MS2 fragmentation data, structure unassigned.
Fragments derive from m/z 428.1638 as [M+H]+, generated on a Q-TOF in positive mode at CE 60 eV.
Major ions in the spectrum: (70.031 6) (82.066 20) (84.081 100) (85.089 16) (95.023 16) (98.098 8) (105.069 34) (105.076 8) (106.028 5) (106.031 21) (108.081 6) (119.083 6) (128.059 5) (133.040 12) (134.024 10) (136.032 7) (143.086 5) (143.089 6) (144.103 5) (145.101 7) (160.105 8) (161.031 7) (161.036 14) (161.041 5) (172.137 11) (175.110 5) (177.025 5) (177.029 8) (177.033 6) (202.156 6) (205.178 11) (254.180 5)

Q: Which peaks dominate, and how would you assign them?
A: 161.036 C8H5N2O2+, 133.040 C7H5N2O+, 106.031 C3H8NOS+, 105.069 C8H9+, 98.098 C6H12N+, 85.089 C5H11N+, 84.081 C5H10N+, 82.066 C5H8N+
Q: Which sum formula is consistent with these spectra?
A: C22H25N3O4S
Q: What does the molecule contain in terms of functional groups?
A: sulfonamide; benzene ring; piperidine; pyrimidine
Q: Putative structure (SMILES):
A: Cc1ccc(CCC2CCN(S(=O)(=O)c3ccc4[nH]c(=O)[nH]c(=O)c4c3)CC2)cc1
Q: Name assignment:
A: 6-({4-[2-(4-methylphenyl)ethyl]piperidin-1-yl}sulfonyl)-1,2,3,4-tetrahydroquinazoline-2,4-dione
